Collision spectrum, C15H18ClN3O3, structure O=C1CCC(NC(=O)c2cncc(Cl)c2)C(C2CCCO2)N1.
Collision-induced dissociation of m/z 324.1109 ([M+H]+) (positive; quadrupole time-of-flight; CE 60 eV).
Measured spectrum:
76.018 / 269
77.038 / 71
79.055 / 58
95.086 / 57
111.995 / 1000
139.990 / 139
Ion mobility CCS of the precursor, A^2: 181.2
